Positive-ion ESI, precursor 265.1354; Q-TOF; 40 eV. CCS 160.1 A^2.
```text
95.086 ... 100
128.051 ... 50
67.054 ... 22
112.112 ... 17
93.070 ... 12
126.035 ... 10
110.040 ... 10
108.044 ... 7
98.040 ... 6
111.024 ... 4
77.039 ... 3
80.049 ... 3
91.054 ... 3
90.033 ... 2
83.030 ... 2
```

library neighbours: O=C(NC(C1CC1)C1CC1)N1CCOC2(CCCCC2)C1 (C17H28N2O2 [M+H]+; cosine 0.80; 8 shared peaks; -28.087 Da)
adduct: [M+H]+
candidate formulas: C14H17FN2O2 (+2.7 ppm), C13H22ClFO2 (-4.2 ppm), C9H17F5N2O (+7.6 ppm), C9H20N4O3S (+9.5 ppm); 13 CHNOPSFCl formulas within 10 ppm
formula: C14H17FN2O2
fragments: 112.112 C7H14N+, 110.040 C6H5FN+, 95.086 C7H11+, 93.070 C7H9+, 77.039 C6H5+, 67.054 C5H7+
diagnostic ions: 77.039 = phenyl
smiles: c1(NCC2(O)CCCCC2)nc2c(F)cccc2o1
name: 1-{[(4-fluoro-1,3-benzoxazol-2-yl)amino]methyl}cyclohexan-1-ol
